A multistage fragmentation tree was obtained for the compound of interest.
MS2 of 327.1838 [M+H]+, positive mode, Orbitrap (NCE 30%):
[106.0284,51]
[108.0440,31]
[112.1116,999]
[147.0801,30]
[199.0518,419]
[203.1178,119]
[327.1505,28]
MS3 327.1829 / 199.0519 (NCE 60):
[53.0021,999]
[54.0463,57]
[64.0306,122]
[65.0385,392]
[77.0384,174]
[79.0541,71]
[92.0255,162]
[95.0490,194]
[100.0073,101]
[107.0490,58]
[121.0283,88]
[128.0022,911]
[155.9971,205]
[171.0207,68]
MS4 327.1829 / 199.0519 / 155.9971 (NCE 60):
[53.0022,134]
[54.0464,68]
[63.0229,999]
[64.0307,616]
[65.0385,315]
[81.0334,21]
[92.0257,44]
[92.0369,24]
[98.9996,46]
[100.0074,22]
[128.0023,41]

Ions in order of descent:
C17H28ClN2O2+, minus C7H16N2 gives C10H12ClO2+, minus C3H7 gives C7H5ClO2+
{"formula": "C17H27ClN2O2", "smiles": "CCOc1cc(CNCC2CCCN2CC)cc(Cl)c1OC"}
